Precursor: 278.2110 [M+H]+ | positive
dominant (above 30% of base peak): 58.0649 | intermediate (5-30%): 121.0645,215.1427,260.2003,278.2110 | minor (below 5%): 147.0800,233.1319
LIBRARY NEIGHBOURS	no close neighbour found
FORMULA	C17H27NO2
FRAGMENTS	260.2003 C17H26NO+, 215.1427 C15H19O+, 121.0645 C8H9O+, 58.0649 C3H8N+
CLASS	Phenol ethers / Anisoles
GROUPS	alcohol; methoxy; tertiary amine; benzene ring
SMILES	COc1ccc(C(CN(C)C)C2(O)CCCCC2)cc1
NAME	venlafaxine
INSTRUMENT	Orbitrap ID-X
COLLISION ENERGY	20% (normalized)
